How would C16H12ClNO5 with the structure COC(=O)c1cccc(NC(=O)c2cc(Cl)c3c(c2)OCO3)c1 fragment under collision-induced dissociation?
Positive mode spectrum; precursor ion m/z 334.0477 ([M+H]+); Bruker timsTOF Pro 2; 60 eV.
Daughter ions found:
large (>30%) at m/z 182.9847 / 154.9900 / 98.9997.
medium (5-30%) at m/z 72.9839.
small (<5%) at m/z 188.0265 / 153.0557 / 135.0436 / 124.9786 / 120.0198 / 119.0129 / 103.0177 / 77.0385 / 75.0226.
CCS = 178.8
